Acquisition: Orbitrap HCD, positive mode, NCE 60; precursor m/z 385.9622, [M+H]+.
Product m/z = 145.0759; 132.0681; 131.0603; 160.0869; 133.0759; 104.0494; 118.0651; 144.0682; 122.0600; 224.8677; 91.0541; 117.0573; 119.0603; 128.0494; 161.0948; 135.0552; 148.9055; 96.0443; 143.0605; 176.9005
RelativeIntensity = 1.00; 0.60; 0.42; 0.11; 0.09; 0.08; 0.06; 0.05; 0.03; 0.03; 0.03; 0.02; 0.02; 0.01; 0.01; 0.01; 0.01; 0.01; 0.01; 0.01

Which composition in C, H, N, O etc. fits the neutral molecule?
C13H12BrN3O2S2
Structure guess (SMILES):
O=S(=O)(NCCc1c[nH]c2ncccc12)c1ccc(Br)s1
What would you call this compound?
5-BROMO-N-(2-{1H-PYRROLO[2,3-B]PYRIDIN-3-YL}ETHYL)THIOPHENE-2-SULFONAMIDE
